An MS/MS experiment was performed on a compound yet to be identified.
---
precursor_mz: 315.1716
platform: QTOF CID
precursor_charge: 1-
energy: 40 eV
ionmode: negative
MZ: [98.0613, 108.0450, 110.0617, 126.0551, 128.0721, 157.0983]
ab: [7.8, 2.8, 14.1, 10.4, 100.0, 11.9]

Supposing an [M-H]- ion, M works out to 315.1716 + 1.0073 = 316.1789 Da.
24 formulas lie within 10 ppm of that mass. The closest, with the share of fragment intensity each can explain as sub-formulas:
C9H26FN6O3P +0.2 ppm, 90%
C18H24N2O3 +0.6 ppm, 100%
C15H25FN2O4 -3.0 ppm, 100%
C12H25N6O2P +3.8 ppm, 100%
C11H21FN8O2 +5.5 ppm, 100%
Result: C18H24N2O3 (+0.6 ppm, RDBE 8). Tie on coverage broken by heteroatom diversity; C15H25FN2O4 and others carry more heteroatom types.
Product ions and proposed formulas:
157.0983 C7H13N2O2-, loss of C11H10O
128.0721 C6H10NO2-, loss of C12H13NO
126.0551 C6H8NO2-, loss of C12H15NO
110.0617 C6H8NO-, loss of C12H15NO2
98.0613 C5H8NO-, loss of C13H15NO2
Here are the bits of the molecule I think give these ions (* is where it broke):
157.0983 *NCC1(C(N)=O)CCOCC1
128.0721 *C1(C(N)=O)CCOCC1
126.0551 *C1(C(N)=O)CCOCC1
110.0617 *NCC1(*)CCOCC1
Conclusion: 4-{[2-(2,3-dihydro-1H-inden-5-yl)acetamido]methyl}oxane-4-carboxamide, C18H24N2O3, NC(=O)C1(CNC(=O)Cc2ccc3c(c2)CCC3)CCOCC1.
